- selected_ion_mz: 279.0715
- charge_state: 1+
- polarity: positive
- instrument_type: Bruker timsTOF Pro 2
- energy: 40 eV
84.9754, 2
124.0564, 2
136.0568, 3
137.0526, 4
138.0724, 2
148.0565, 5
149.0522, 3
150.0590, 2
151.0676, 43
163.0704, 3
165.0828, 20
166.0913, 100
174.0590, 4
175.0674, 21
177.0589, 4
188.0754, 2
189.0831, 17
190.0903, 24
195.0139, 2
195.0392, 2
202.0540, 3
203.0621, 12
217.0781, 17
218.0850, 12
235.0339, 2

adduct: [M+H]+
formula: C12H11FN4OS
smiles: CN1CCN(C(=O)c2csnn2)c2ccc(F)cc21
